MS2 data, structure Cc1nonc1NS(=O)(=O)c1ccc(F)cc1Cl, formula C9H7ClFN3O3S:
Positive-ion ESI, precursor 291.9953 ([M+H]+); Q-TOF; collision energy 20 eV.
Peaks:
192.953 100
234.975 8
128.992 6
144.986 5
196.954 2
Ion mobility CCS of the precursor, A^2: 152.7
